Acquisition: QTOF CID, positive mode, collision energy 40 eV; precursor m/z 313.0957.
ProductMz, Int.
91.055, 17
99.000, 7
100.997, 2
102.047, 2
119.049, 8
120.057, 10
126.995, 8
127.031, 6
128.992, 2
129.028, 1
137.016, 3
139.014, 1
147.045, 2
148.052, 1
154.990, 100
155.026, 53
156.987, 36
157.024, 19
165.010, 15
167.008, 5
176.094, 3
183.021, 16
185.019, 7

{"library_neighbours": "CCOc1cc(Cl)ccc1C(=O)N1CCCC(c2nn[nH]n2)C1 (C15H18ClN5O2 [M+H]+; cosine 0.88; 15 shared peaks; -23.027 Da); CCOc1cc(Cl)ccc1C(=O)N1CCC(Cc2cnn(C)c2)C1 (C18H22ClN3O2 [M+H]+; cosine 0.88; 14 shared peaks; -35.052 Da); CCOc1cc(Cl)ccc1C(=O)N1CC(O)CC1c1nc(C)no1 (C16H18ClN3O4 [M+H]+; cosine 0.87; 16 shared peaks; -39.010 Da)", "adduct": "[M+H]+", "formula": "C14H17ClN2O4", "fragments": "183.021 C9H8ClO2+; 165.010 C9H6ClO+; 155.026 C8H8ClO+; 154.990 C7H4ClO2+; 126.995 C6H4ClO+; 119.049 C8H7O+; 99.000 C5H4Cl+; 91.055 C7H7+", "smiles": "CCOc1cc(Cl)ccc1C(=O)N1CCC(O)(C(N)=O)C1"}
